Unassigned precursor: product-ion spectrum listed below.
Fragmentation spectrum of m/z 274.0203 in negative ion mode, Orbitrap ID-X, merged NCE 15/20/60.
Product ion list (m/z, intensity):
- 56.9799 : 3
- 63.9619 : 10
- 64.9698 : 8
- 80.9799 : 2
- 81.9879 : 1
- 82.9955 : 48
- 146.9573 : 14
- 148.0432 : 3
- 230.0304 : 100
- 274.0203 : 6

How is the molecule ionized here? [M-H]-
Provide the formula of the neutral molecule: C10H13NO4S2
Give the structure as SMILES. O=C(O)c1cc(S(=O)(=O)N2CCCCC2)cs1
